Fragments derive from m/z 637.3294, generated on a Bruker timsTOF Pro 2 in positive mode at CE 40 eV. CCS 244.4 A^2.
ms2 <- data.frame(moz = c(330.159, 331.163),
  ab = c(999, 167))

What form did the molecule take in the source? [2M+Na]+. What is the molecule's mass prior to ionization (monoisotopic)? 307.1696. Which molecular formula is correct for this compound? C16H22FN3O2. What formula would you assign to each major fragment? 330.159 C16H22FN3NaO2+.
